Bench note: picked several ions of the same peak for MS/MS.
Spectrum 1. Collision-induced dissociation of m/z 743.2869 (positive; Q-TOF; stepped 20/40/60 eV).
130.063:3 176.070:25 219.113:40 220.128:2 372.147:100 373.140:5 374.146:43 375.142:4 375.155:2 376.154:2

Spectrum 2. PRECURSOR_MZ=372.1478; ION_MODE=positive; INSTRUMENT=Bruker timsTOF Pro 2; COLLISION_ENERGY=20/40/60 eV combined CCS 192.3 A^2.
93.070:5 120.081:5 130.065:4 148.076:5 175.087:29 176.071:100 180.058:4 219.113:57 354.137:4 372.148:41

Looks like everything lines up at 371.1398 from 743.2869 as [2M+H]+, 371.1405 from 372.1478 as [M+H]+ neutral.
1. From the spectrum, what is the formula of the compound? C20H22ClN3O2
2. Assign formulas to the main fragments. from the [M+H]+ precursor, 219.113 C12H15N2O2+; 176.071 C10H10NO2+; 175.087 C10H11N2O+; 148.076 C9H10NO+; 120.081 C8H10N+
3. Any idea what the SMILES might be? O=C(c1cc2c([nH]c1=O)CCCC2)N1CCNCC1c1cccc(Cl)c1
